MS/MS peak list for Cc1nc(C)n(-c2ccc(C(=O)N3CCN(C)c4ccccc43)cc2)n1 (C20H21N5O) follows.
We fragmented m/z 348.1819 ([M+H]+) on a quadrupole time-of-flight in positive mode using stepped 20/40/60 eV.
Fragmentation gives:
Peak m/z:
104.0496 131.0607 133.0760 147.0920 148.0996 159.0562 172.0872 173.0952 200.0823 348.1829
int:
2 9 4 6 7 8 7 75 3 100
ann:
[C7H6N+] [C8H7N2+] [C8H9N2+] [C9H11N2+] [C9H12N2+] [C9H7N2O+] [C10H10N3+] - [C11H10N3O+] [C20H22N5O+]
CCS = 192.4
